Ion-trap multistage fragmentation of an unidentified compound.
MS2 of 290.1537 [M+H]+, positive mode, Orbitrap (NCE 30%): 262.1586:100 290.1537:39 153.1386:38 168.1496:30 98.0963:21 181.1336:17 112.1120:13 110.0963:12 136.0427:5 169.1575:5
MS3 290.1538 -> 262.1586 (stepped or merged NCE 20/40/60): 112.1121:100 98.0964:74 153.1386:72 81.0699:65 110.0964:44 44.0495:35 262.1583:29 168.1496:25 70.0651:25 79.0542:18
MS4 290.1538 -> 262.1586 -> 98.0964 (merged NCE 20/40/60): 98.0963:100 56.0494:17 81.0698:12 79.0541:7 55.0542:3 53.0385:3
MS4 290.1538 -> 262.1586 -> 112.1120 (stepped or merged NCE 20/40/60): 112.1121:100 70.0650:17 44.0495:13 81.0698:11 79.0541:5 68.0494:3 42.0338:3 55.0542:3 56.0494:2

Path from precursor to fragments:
C12H24N3O3S+ -(CO)-> C11H24N3O2S+ -(C5H12N2O2S)-> C6H12N+
C12H24N3O3S+ -(CO)-> C11H24N3O2S+ -(C4H10N2O2S)-> C7H14N+
Elemental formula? C12H23N3O3S
What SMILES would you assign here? C1CCC2C(C1)NC(=O)CN2CCNS(=O)(=O)CC
